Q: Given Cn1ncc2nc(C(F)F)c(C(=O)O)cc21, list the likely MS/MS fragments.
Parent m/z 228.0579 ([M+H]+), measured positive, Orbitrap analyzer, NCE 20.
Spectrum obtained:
150.066 (3), 178.061 (17), 188.045 (100), 208.051 (7), 228.058 (69)
